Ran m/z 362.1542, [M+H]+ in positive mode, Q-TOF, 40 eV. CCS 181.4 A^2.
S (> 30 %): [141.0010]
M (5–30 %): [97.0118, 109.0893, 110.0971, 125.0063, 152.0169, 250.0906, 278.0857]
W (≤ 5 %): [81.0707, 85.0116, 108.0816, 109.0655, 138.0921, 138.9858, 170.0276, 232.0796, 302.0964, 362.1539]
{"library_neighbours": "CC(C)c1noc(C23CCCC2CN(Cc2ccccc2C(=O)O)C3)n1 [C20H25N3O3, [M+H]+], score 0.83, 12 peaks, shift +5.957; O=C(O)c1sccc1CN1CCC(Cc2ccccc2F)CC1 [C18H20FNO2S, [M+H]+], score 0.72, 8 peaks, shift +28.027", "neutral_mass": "361.1460", "formula": "C18H23N3O3S", "precursor_ion": "C18H24N3O3S+", "fragments": "250.0906 C13H16NO2S+, 152.0169 C7H6NOS+, 141.0010 C6H5O2S+, 125.0063 C6H5OS+, 110.0971 C7H12N+, 109.0893 C7H11N+, 97.0118 C5H5S+, 85.0116 C4H5S+", "smiles": "CC(C)c1noc(C23CCCC2CN(Cc2ccsc2C(=O)O)C3)n1"}
